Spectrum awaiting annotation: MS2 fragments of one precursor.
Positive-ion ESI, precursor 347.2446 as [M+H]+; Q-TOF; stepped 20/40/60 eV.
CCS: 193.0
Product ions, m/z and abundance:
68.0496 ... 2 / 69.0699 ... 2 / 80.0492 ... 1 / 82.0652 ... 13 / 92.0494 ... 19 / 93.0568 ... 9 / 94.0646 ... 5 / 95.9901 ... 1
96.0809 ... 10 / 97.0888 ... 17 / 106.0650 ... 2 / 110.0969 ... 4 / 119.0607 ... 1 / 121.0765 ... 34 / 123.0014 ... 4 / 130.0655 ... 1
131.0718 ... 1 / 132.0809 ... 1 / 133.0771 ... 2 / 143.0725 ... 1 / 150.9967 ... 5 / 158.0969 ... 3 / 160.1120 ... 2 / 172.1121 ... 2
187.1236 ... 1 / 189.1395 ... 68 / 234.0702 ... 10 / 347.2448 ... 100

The [M+H]+ assignment implies a neutral mass of 347.2446 - 1.0073 = 346.2373 Da.
Taking C19H30N4O2 from the 17 candidates at 10 ppm (+1.3 ppm error, RDBE 7).
Reading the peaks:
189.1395 C12H17N2+, loss of C7H14N2O2
121.0765 C7H9N2+, loss of C12H22N2O2
97.0888 C6H11N+, loss of C13H20N3O2
92.0494 C6H6N+, loss of C13H25N3O2
82.0652 C5H8N+, loss of C14H23N3O2
Putative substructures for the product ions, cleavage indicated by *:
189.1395 *C1CCN(Cc2ccccn2)CC1C
97.0888 *C1CCN(*)CC1C
92.0494 *Cc1ccccn1
82.0652 *C1CCN(*)CC1
Solution: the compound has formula C19H30N4O2 and SMILES N1(Cc2ccccn2)CCC(NC2CCN(C(=O)OC)CC2)C(C)C1.
